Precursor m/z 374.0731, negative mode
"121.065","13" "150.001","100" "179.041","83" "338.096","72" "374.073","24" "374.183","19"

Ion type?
[M+Cl]-
Possible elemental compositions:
C18H17N3O2S (-1.3 ppm), C13H20F2NO5P (-3.0 ppm), C10H16ClF2N7O2 (+4.4 ppm), C9H16F2N7O3P (+4.9 ppm); 37 CHNOPSFCl formulas within 5 ppm
So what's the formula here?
C18H17N3O2S
The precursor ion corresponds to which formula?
C18H17ClN3O2S-
Give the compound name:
N-(4-{[(5-PHENYL-1,3,4-OXADIAZOL-2-YL)METHYL]SULFANYL}PHENYL)PROPANAMIDE
In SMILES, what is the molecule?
CCC(=O)Nc1ccc(SCc2nnc(-c3ccccc3)o2)cc1
Instrument:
Orbitrap ID-X, MSn scans merged into one pseudo-MS2
Collision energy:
merged NCE 15/20/40/60
